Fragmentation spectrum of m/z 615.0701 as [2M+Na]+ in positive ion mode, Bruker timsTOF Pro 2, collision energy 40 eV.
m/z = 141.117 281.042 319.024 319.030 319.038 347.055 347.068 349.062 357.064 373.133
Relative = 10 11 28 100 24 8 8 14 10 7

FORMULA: C11H12N4O2S2
RDBE: 8
